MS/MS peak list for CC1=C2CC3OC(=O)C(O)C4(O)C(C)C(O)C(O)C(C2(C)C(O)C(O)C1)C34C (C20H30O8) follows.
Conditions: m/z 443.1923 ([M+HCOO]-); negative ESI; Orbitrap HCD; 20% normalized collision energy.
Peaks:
| m/z | rel. int. | ion |
|---|---|---|
| 44.9980 | 42 | CHO2- |
| 75.0086 | 3 | C2H3O3- |
| 317.1736 | 3 | C19H25O4- |
| 361.1629 | 7 | C20H25O6- |
| 379.1738 | 100 | C20H27O7- |
| 397.1846 | 54 | C20H29O8- |
| 443.1901 | 47 |  |
